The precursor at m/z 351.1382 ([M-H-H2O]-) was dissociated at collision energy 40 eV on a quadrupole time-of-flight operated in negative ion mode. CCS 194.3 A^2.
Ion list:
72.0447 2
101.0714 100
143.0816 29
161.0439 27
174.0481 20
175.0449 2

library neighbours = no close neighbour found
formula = C18H19FN6O2
smiles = COc1ncc(NC(=O)N2CCCN(c3ncccc3F)CC2)cc1C#N
